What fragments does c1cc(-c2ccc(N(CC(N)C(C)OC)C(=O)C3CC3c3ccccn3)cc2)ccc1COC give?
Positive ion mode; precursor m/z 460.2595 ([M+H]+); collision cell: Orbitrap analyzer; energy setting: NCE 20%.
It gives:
big peaks, 30-100%: 247.1444. mid-size peaks, 5-30%: 146.0601, 442.2491, 460.2596. small peaks, 0-5%: 203.1179, 443.2325.
